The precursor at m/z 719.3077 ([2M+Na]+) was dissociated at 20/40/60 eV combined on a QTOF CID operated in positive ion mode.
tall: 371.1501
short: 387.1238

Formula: C17H21FN4O3
